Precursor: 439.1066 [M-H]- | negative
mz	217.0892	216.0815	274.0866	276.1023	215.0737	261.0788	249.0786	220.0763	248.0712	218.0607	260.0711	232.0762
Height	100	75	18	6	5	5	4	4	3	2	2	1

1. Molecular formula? C23H21ClN2O5
2. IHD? 14
3. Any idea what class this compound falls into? Alkaloids and derivatives / Harmala alkaloids
4. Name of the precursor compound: RSL3
5. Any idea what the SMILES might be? COC(=O)c1ccc(C2c3[nH]c4ccccc4c3CC(C(=O)OC)N2C(=O)CCl)cc1
6. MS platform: Orbitrap ID-X
7. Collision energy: 60% (normalized)
